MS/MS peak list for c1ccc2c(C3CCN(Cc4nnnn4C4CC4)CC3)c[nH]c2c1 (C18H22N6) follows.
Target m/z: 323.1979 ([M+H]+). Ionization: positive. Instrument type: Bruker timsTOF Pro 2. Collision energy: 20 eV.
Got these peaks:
strong (>30%): 213.139 [C14H17N2+]
medium (5-30%): 170.097 [C12H12N+]
Ion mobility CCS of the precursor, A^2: 186.6
